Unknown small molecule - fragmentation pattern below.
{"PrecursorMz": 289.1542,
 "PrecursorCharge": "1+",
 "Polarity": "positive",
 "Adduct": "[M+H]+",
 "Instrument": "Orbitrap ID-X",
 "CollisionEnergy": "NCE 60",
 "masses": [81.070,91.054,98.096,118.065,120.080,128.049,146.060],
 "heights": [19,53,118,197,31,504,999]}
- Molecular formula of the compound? C16H20N2O3
- Can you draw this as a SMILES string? O=C(NC1(C(=O)O)CCCCC1)N1CCc2ccccc21
